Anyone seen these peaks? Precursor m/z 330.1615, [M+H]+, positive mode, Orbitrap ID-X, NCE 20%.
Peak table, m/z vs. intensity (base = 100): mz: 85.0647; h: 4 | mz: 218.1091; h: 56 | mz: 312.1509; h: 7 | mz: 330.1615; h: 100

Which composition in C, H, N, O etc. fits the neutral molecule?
C18H20FN3O2
Annotated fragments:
312.1509 C18H19FN3O+, 218.1091 C12H13FN3+, 85.0647 C5H9O+
Proposed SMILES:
O=C(Nc1nn(-c2ccc(F)cc2)c2c1CCC2)C1CCOCC1
